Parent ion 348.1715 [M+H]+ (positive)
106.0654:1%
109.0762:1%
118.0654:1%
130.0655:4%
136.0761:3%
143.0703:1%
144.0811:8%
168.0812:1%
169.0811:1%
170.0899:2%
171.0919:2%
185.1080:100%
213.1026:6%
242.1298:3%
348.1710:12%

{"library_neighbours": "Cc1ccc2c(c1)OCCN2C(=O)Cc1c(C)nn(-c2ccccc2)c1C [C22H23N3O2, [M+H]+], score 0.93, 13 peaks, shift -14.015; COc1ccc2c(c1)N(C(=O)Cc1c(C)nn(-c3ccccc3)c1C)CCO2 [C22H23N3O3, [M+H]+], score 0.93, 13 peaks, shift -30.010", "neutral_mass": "347.1634", "formula": "C21H21N3O2", "precursor_ion": "C21H22N3O2+", "smiles": "Cc1nn(-c2ccccc2)c(C)c1CC(=O)N1CCOc2ccccc21", "instrument": "Bruker timsTOF Pro 2", "collision_energy": "40 eV", "ccs": "186.5"}
